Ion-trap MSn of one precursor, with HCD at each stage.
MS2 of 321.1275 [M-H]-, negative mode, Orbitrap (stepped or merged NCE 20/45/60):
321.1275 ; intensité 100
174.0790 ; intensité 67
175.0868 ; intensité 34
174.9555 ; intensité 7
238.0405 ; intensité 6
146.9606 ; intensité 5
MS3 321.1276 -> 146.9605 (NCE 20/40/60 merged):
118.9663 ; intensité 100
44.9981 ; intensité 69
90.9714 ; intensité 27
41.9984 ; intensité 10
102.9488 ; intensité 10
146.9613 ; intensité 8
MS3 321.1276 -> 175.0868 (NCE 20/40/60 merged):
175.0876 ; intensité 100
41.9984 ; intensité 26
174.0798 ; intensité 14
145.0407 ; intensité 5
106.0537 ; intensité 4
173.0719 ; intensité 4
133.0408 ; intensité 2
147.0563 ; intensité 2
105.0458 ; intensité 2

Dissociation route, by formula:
C16H21N2O3S- -(C6H10O2S)-> C10H11N2O-
FORMULA: C16H22N2O3S
SMILES: O=S(=O)(Nc1ccc(N2CCCC2=O)cc1)C1CCCCC1
